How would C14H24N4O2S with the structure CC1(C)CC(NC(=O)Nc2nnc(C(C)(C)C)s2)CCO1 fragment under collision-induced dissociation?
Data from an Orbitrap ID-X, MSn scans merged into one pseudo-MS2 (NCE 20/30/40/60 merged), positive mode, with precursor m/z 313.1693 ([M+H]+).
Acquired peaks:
158.0745 100
75.0010 36
184.0539 24
43.0291 21
201.0803 15
130.1224 12
102.0120 11
57.0698 10
313.1692 8
47.9902 7
127.9912 7
74.0599 5
